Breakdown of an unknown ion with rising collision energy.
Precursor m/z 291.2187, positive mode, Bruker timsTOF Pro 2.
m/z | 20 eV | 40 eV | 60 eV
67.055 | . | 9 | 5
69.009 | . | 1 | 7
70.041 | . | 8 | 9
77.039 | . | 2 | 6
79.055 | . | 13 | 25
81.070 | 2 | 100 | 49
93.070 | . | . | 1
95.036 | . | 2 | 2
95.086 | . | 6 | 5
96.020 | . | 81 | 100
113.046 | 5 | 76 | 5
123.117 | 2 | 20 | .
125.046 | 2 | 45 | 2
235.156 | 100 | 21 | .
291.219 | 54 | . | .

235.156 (C12H19N4O+) rules the low-energy spectrum, and 96.020 (C3H2N3O+) rules the high-energy one.
Note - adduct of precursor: [M+H]+
Assign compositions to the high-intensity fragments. 235.156 C12H19N4O+; 125.046 C4H5N4O+; 123.117 C9H15+; 96.020 C3H2N3O+; 81.070 C6H9+; 79.055 C6H7+
Which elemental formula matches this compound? C16H26N4O
Compound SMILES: CC(C)(C)n1cnc(C(=O)N2CCCC23CCCCC3)n1
